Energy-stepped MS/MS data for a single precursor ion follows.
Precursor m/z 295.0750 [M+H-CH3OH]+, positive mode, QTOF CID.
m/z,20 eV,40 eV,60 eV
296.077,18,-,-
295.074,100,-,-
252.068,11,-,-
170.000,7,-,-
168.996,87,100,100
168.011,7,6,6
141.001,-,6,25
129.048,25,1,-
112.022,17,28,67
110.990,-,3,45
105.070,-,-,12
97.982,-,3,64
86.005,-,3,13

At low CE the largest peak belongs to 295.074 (C13H15N2O4S+); by high CE, 168.996 (C7H5O3S+) is largest.
What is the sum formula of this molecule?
C14H18N2O5S
Putative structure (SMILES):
COC(=O)c1ccc(C(=O)NC2CCCN(C(=O)OC)C2)s1
